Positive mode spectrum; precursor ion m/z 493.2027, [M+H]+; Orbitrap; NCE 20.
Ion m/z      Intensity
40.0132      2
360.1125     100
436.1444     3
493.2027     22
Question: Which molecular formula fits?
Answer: C25H28N6O3S
Question: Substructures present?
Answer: amide, benzene ring, piperidine, thiazole, pyrimidine
Question: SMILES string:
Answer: O=C(NC1CC1)C1CCCN(c2nc3ncn(CC(=O)N4CCc5ccccc5C4)c(=O)c3s2)C1
